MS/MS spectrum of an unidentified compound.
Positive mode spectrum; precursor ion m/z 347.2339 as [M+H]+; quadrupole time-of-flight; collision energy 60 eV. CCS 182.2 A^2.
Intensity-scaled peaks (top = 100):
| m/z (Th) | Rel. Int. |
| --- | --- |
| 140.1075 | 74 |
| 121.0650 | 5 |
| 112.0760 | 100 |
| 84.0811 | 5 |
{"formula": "C20H30N2O3", "name": "N-[2-(4-methoxyphenyl)-2-methylpropyl]-1-(morpholin-4-yl)cyclobutane-1-carboxamide", "smiles": "COc1ccc(C(C)(C)CNC(=O)C2(N3CCOCC3)CCC2)cc1"}
